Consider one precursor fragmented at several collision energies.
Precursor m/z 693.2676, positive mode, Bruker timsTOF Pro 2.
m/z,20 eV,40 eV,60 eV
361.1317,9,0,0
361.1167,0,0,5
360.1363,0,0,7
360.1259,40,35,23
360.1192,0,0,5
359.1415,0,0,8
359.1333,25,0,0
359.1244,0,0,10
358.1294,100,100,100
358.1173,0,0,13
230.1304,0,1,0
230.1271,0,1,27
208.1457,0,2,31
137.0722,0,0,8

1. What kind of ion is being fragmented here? [2M+Na]+
2. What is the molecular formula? C17H22ClN3O2
3. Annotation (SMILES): CCC(CNC(=O)c1c(C)nn(C)c1C)Oc1ccccc1Cl
